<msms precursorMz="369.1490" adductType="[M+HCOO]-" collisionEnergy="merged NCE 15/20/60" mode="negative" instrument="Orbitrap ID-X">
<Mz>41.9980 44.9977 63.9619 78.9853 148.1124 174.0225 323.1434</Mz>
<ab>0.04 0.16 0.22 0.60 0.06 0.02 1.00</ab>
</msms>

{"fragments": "323.1434 C16H23N2O3S-; 78.9853 CH3O2S-; 63.9619 O2S-", "neutral_losses": "CH2O2 (formic acid from the adduct) to 323.1434", "formula": "C16H24N2O3S", "groups": "urea, benzene ring, pyrrolidine", "smiles": "CC(C)(C)c1ccc(NC(=O)N2CCC(S(C)(=O)=O)C2)cc1"}
